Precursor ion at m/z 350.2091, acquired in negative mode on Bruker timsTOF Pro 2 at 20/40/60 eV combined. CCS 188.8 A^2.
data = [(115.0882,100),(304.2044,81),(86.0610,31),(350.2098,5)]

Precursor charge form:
[M+HCOO]-
Formula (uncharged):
C17H27N3O2
Name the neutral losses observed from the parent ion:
CH2O2 (formic acid from the adduct) to 304.2044
SMILES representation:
CC(NC(=O)NCC(C)(C)C(N)=O)C(C)(C)c1ccccc1
